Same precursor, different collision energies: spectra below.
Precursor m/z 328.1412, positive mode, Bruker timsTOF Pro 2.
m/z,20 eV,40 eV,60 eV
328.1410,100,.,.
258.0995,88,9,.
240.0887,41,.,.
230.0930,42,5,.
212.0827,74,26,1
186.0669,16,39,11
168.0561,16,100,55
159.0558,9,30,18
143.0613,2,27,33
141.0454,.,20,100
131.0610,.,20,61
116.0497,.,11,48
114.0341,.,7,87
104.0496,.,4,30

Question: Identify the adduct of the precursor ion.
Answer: [M+H]+
Question: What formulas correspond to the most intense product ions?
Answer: 258.0995 C12H12N5O2+; 240.0887 C12H10N5O+
Question: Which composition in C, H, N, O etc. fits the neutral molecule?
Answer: C16H17N5O3
Question: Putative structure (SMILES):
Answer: O=c1c2nnn(-c3ccccc3)c2ncn1CCOC1CCOC1
